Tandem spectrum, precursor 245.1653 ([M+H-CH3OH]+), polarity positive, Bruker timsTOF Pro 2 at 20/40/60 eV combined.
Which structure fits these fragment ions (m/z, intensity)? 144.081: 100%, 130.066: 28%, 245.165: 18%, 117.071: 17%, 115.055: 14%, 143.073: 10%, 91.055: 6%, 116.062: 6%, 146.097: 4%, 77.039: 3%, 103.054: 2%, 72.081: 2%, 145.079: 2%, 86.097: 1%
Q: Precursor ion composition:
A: C15H21N2O+
Q: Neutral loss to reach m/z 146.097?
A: C5H9NO
Q: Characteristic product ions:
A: 91.055 = benzyl/tropylium; 77.039 = phenyl
Q: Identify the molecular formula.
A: C16H24N2O2
Q: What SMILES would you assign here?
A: CCN(CC)C(=O)CN1CC(OC)Cc2ccccc21
